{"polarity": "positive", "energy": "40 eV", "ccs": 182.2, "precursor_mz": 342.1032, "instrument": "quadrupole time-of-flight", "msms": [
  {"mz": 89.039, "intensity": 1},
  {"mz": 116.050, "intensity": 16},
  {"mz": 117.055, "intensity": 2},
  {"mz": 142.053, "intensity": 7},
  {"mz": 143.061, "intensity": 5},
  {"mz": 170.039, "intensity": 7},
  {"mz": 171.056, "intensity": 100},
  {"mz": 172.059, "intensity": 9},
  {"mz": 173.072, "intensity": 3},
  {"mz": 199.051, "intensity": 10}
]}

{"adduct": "[M+H]+", "precursor_ion": "C16H16N5O2S+", "fragments": "199.051 C11H7N2O2+, 173.072 C10H9N2O+, 171.056 C10H7N2O+, 170.039 C6H8N3OS+, 143.061 C9H7N2+, 142.053 C9H6N2+", "formula": "C16H15N5O2S", "smiles": "CCCc1nnc(NC(=O)c2nn(-c3ccccc3)ccc2=O)s1", "name": "4-oxo-1-phenyl-N-(5-propyl-1,3,4-thiadiazol-2-yl)-1,4-dihydropyridazine-3-carboxamide"}
